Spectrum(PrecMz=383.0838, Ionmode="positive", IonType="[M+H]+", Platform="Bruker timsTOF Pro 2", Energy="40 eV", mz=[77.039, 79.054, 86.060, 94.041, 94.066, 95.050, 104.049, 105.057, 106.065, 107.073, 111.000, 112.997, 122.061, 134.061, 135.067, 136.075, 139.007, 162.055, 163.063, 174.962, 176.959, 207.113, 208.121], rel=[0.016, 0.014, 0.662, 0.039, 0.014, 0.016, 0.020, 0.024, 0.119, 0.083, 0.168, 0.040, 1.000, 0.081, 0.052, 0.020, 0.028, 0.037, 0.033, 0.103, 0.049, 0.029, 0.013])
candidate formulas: C16H17ClFN4O2P (+0.9 ppm), C17H19ClN2O4S (+2.9 ppm), C9H24Cl2N6O2S2 (-3.7 ppm), C10H13ClF6N6O (+5.7 ppm), C9H13F6N6O2P (+6.1 ppm); 187 CHNOPSFCl formulas within 10 ppm
formula: C17H19ClN2O4S
fragments: 174.962 C6H4ClO2S+; 162.055 C9H8NO2+; 134.061 C8H8NO+; 122.061 C7H8NO+; 111.000 C6H4Cl+; 107.073 C7H9N+; 106.065 C7H8N+; 86.060 C4H8NO+
smiles: Clc1ccc(S(=O)(=O)N(C)c2ccc(OCC(=O)NCC)cc2)cc1
